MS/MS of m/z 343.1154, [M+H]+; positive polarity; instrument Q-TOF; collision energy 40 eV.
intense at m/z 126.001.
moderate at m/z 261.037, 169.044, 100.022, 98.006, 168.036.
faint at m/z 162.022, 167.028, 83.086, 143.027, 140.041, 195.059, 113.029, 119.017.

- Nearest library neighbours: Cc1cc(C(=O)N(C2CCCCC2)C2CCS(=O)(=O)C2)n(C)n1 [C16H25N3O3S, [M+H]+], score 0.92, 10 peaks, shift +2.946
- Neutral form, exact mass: 342.1072
- Deduce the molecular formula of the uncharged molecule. C15H22N2O3S2
- In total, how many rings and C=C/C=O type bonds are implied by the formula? 6
- What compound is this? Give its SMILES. Cc1ncsc1C(=O)N(C1CCCCC1)C1CCS(=O)(=O)C1
- Proposed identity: N-cyclohexyl-N-(1,1-dioxo-1lambda6-thiolan-3-yl)-4-methyl-1,3-thiazole-5-carboxamide
